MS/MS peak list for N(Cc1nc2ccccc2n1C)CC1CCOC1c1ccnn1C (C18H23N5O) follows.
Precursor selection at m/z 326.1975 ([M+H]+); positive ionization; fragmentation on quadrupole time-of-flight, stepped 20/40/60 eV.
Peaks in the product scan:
77.039 4 C6H5+
92.050 6 C6H6N+
95.061 2 C5H7N2+
103.042 2 C7H5N+
118.065 3 C8H8N+
128.050 4 C9H6N+
133.076 21 C8H9N2+
145.077 100 C9H9N2+
151.087 6 C8H11N2O+
153.103 3 C8H13N2O+
174.103 47 C10H12N3+
326.198 22 C18H24N5O+
Collision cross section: 173.9
